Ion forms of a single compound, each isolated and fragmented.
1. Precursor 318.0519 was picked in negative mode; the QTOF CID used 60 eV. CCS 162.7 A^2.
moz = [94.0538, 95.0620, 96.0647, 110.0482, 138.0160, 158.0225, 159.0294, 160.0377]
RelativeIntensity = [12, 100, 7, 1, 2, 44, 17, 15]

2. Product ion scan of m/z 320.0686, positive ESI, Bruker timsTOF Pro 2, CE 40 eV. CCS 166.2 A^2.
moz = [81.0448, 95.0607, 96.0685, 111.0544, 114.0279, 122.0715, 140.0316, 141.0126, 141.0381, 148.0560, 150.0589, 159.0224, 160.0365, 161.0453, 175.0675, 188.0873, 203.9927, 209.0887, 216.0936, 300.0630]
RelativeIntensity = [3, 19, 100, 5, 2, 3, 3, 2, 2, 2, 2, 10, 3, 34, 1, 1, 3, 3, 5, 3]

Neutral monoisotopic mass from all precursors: 319.0592 from 318.0519 as [M-H]-; 319.0613 from 320.0686 as [M+H]+.
Q: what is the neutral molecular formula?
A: C12H12F3N3O2S
Q: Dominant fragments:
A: from the [M-H]- precursor, 160.0377 C7H5F3N-, 158.0225 C7H3F3N-, 95.0620 C5H7N2-, 94.0538 C5H6N2-
Q: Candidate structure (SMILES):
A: Cc1n[nH]c(C)c1S(=O)(=O)Nc1cccc(C(F)(F)F)c1
